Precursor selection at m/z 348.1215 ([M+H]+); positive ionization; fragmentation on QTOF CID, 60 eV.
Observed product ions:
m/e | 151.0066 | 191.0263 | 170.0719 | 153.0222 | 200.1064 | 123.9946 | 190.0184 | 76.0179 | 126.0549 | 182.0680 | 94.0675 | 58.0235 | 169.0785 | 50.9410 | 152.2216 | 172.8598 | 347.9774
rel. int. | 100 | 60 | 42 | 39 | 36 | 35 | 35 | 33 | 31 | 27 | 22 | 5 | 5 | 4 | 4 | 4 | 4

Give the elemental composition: C16H18ClN5O2. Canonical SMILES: CNC(=O)C1CC(=O)N(C2CN(c3nc(C)c(C#N)cc3Cl)C2)C1.
